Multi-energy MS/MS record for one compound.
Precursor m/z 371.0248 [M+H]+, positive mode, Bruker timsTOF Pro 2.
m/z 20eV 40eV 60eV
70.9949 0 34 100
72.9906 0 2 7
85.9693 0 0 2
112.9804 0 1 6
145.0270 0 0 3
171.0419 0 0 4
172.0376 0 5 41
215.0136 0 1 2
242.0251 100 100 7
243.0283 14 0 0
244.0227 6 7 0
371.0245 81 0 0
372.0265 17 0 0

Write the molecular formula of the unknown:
C14H9F3N4OS2
Assigned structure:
O=C(NCc1csc(-c2ccc(C(F)(F)F)cc2)n1)c1cnsn1
